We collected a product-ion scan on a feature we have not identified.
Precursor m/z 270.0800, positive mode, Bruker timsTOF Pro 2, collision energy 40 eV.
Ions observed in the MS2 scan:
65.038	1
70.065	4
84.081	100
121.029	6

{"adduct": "[M+H]+", "diagnostic_ions": "84.081 = tetrahydropyridinium (piperidine type)", "formula": "C12H15NO4S", "groups": "carboxylic acid, sulfonamide, benzene ring, piperidine", "smiles": "O=C(O)c1ccc(S(=O)(=O)N2CCCCC2)cc1"}
